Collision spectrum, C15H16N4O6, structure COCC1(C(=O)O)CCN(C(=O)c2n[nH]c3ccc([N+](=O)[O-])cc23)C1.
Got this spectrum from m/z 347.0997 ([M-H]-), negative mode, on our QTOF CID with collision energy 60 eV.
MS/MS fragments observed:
115.0190:8 115.0301:18[C7H3N2-] 116.0381:29[C7H4N2-] 132.0328:100[C7H4N2O-] 133.0175:10 144.0202:9[C7H2N3O-] 160.0152:12[C7H2N3O2-] 161.0116:10 161.0241:6 162.0314:85[C7H4N3O2-] 225.0903:15 271.0835:13[C13H11N4O3-]
CCS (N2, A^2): 178.6
